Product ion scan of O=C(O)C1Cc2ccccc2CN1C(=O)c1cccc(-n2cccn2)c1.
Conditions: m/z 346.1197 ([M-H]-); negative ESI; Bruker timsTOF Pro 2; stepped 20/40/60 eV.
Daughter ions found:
302.1309:100[C19H16N3O-] 346.1205:42[C20H16N3O3-] 143.0614:24[C9H7N2-] 158.0613:9[C10H8NO-] 67.0311:5[C3H3N2-] 130.0658:5[C9H8N-] 284.1210:4[C19H14N3-] 300.1152:4[C19H14N3O-] 275.1190:3[C18H15N2O-] 257.1085:2
Collision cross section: 183.9
